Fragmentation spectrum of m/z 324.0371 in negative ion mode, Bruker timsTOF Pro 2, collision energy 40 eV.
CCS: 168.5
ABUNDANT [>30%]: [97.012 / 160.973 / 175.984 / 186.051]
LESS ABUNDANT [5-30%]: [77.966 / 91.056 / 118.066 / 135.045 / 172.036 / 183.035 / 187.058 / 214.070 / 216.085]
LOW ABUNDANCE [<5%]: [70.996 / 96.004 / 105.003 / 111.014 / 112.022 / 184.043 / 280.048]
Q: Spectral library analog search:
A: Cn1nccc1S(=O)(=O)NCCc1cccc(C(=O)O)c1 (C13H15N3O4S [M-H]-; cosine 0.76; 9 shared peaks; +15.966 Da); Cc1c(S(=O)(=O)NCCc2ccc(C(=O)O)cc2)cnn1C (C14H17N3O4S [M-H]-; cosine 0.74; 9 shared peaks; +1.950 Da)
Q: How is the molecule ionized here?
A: [M-H]-
Q: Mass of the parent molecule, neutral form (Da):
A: 325.0442
Q: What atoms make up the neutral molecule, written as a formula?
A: C14H15NO4S2
Q: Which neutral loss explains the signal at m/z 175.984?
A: C9H8O2
Q: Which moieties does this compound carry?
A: carboxylic acid; sulfonamide; benzene ring; thiophene
Q: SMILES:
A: Cc1ccsc1S(=O)(=O)NCCc1ccc(C(=O)O)cc1
Q: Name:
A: 4-[2-(3-methylthiophene-2-sulfonamido)ethyl]benzoic acid
